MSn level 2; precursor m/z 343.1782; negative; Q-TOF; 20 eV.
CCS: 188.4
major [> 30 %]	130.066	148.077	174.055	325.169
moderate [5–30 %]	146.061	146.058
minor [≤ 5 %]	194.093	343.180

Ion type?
[M-H]-
Which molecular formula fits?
C18H24N4O3
Fragmentation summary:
325.169 C18H21N4O2-, 174.055 C10H8NO2-, 148.077 C9H10NO-, 146.061 C9H8NO-, 130.066 C9H8N-
Functional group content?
alcohol; methoxy; urea; benzene ring; pyrazole
Exam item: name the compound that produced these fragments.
1-[(1S,2R)-2-hydroxy-2,3-dihydro-1H-inden-1-yl]-3-[1-(2-methoxyethyl)-3,5-dimethyl-1H-pyrazol-4-yl]urea
What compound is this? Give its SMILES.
COCCn1nc(C)c(NC(=O)NC2c3ccccc3CC2O)c1C
